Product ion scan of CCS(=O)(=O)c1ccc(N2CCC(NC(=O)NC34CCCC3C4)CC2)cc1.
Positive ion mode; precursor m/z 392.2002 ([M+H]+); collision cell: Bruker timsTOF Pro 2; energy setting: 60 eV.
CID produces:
77.038; 4
79.054; 11
81.070; 48
98.097; 100
105.057; 8
106.065; 5
130.065; 4
131.073; 5
132.081; 2
144.081; 2
152.017; 17
157.089; 5
158.097; 3
159.105; 72
170.027; 10
196.042; 4
198.058; 12
201.103; 2
224.074; 16
252.106; 8
Collision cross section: 204.9
